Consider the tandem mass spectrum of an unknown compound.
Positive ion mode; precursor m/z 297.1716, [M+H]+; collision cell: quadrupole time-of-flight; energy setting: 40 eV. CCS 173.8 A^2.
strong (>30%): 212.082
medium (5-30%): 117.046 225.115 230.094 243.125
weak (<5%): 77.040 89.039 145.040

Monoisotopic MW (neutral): 296.1637. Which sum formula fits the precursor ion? C17H21N4O+. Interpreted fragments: 243.125 C13H15N4O+; 225.115 C13H13N4+; 212.082 C12H10N3O+; 77.040 C6H5+. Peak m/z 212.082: C12H10N3O+. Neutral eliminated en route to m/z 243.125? C4H6. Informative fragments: 77.040 = phenyl. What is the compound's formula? C17H20N4O. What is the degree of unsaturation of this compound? 10. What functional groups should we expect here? amide, benzene ring. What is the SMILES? CN(CC1CC1)C(=O)c1nc(C2CC2)n(-c2ccccc2)n1.
